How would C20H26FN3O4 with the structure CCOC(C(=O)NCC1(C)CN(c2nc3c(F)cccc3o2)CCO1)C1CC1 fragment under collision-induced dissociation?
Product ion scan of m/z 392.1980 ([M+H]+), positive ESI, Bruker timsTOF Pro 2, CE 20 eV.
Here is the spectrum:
mz_values = np.array([150.0926, 249.1047, 276.1151, 292.1103, 346.1566, 392.1985])
intensity_values = np.array([3, 4, 4, 10, 76, 100])
ann = ["", "C13H14FN2O2+", "C14H15FN3O2+", "C14H15FN3O3+", "C18H21FN3O3+", "C20H27FN3O4+"]
CCS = 190.6
